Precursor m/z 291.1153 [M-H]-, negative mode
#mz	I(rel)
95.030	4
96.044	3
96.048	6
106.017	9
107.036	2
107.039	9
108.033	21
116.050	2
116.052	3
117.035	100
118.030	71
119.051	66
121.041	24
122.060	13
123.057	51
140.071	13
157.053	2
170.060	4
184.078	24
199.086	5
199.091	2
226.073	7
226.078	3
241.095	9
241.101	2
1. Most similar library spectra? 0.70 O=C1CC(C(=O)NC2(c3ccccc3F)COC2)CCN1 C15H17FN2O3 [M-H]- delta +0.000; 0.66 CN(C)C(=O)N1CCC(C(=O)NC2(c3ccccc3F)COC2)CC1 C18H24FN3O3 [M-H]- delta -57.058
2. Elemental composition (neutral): C15H17FN2O3
3. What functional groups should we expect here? amide; lactam; benzene ring; aryl fluoride
4. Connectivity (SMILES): CN1C(=O)CCC1C(=O)NC1(c2ccccc2F)COC1
5. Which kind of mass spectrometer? Bruker timsTOF Pro 2
6. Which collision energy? 40 eV
7. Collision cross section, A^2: 166.0
